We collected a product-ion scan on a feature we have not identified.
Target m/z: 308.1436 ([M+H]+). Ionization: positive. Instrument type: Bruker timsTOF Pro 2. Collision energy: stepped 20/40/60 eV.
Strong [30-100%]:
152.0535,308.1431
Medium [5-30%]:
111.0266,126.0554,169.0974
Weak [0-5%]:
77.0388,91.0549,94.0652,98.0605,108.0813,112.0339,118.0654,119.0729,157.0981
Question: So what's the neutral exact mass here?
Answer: 307.1354
Question: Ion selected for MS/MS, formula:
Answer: C15H22N3O2S+
Question: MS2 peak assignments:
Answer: 169.0974 C8H13N2O2+, 157.0981 C7H13N2O2+, 152.0535 C8H10NS+, 126.0554 C6H8NO2+
Question: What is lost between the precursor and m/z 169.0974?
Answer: C7H9NS
Question: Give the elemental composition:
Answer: C15H21N3O2S
Question: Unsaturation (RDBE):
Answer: 7
Question: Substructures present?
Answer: imide, tertiary amine, thiazole
Question: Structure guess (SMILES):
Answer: CN(CCN1C(=O)CCC1=O)Cc1nc2c(s1)CCCC2
Question: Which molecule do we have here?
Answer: 1-(2-{methyl[(4,5,6,7-tetrahydro-1,3-benzothiazol-2-yl)methyl]amino}ethyl)pyrrolidine-2,5-dione
